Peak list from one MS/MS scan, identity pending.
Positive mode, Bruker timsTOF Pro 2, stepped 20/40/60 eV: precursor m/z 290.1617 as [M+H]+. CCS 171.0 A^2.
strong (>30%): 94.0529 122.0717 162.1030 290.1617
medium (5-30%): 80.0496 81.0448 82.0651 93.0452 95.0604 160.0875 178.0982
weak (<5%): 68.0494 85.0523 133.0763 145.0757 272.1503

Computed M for [M+H]+: 290.1617 - 1.0073 = 289.1544
We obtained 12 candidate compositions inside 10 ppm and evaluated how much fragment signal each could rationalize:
C14H19N5O2 +1.9 ppm, 100%
C11H20FN5O3 -2.1 ppm, 81%
C9H20ClN9 +4.9 ppm, 72%
The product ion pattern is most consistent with C14H19N5O2 (mass error +1.9 ppm, RDBE 8).
Going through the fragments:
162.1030 C9H12N3+, loss of C5H8N2O2
160.0875 C9H10N3+, loss of C5H10N2O2
122.0717 C6H8N3+, loss of C8H12N2O2
95.0604 C5H7N2+, loss of C9H13N3O2
94.0529 C5H6N2+, loss of C9H14N3O2
93.0452 C5H5N2+, loss of C9H15N3O2
82.0651 C5H8N+, loss of C9H12N4O2
Verdict: CCn1cc(OC2CN(Cc3ncccn3)CC2O)cn1 (formula C14H19N5O2).
